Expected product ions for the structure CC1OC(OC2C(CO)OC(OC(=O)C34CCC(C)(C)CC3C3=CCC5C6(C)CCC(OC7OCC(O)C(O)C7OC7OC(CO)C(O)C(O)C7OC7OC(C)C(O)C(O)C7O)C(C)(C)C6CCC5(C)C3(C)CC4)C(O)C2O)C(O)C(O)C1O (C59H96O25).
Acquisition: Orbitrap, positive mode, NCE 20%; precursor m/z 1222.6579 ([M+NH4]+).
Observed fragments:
[85.028,738](C4H5O2+) [111.044,257](C6H7O2+) [129.054,872](C6H9O3+) [147.065,510](C6H11O4+) [191.179,438] [243.086,270](C11H15O6+) [257.102,238] [273.097,400](C12H17O7+) [279.108,700](C11H19O8+) [293.123,999](C12H21O8+) [309.118,645](C12H21O9+) [439.358,894]
